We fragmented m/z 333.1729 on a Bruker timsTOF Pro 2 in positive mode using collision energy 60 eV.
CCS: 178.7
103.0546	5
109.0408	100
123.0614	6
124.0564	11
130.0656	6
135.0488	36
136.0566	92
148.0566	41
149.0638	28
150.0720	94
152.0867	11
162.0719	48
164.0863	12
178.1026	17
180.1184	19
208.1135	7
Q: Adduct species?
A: [M+H]+
Q: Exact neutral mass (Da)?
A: 332.1649
Q: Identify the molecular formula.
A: C17H21FN4O2
Q: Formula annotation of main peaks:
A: 162.0719 C10H9FN+; 150.0720 C9H9FN+; 148.0566 C9H7FN+; 136.0566 C8H7FN+; 135.0488 C8H6FN+
Q: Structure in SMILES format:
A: Cc1[nH]ncc1C(=O)NC(C)c1cc(F)ccc1N1CCOCC1
Q: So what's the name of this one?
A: N-{1-[5-fluoro-2-(morpholin-4-yl)phenyl]ethyl}-5-methyl-1H-pyrazole-4-carboxamide
